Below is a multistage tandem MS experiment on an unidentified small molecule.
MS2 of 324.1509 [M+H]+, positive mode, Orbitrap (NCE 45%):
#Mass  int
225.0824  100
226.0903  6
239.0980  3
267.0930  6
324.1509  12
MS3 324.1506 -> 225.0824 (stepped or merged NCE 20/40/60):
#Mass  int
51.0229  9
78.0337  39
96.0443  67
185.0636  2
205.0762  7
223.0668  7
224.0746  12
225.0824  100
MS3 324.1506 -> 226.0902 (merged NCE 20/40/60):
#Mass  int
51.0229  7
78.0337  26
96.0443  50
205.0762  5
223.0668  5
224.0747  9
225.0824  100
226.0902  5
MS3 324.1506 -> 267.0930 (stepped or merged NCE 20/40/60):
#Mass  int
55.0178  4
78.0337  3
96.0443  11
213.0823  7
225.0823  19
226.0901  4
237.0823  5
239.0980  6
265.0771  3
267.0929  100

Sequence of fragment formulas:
C19H19FN3O+ -(C5H9NO)-> C14H10FN2+
C19H19FN3O+ -(C5H8NO)-> C14H11FN2+
C19H19FN3O+ -(C3H7N)-> C16H12FN2O+
1. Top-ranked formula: C19H18FN3O
2. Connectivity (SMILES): O=C(CCc1c(-c2ccc(F)cc2)nc2ccccn12)NC1CC1
